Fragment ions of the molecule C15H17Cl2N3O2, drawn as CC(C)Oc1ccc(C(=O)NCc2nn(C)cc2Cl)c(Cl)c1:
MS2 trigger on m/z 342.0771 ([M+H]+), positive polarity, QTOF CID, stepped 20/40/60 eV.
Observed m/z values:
72.984 = 27
99.000 = 140
126.995 = 86
129.022 = 44
154.990 = 999
197.037 = 393
342.077 = 21
Collision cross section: 182.4
